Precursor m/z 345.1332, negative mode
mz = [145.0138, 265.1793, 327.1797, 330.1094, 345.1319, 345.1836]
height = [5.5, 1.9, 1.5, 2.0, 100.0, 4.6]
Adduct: [M-H]-
Neutral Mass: 346.1416
Formula: C19H22O6
Rdbe: 9
Class: Aryltetralin lignans / 9,9p-dihydroxyaryltetralin lignans
Np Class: Shikimates and Phenylpropanoids; Lignans
Smiles: OCC1Cc2cc(OC)c(O)cc2C(c2ccc(O)c(O)c2)C1CO
Name: Isotaxiresinol
Reported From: Taxus wallichiana, Taxus cuspidata, Taxus baccata
Instrument: Orbitrap ID-X
Collision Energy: NCE 20%
